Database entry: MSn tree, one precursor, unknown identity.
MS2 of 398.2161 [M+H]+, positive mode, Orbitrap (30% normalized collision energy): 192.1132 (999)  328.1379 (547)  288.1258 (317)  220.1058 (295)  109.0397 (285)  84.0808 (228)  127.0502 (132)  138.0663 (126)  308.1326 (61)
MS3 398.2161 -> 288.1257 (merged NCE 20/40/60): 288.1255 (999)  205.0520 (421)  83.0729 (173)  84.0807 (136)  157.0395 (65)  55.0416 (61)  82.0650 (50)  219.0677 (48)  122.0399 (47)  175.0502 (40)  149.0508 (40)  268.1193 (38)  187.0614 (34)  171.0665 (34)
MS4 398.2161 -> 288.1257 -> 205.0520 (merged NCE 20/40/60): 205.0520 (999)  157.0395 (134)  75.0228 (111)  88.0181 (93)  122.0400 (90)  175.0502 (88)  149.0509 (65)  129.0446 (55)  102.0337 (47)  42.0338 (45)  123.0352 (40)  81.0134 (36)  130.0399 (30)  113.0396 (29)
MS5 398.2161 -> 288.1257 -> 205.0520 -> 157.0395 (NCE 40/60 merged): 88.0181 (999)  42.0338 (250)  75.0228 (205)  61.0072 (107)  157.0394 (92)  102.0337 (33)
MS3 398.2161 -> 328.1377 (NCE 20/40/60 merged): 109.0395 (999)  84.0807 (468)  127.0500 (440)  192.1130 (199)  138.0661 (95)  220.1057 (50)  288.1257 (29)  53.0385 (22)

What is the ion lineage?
C19H27F3N5O+ -(C5H12F2)-> C14H15FN5O+
C19H27F3N5O+ -(C5H10)-> C14H17F3N5O+
formula	C19H26F3N5O
name	1-[3-methyl-1-(pentan-3-yl)-1H-pyrazole-5-carbonyl]-3-[3-(trifluoromethyl)-1H-pyrazol-1-yl]piperidine
smiles	CCC(CC)n1nc(C)cc1C(=O)N1CCCC(n2ccc(C(F)(F)F)n2)C1
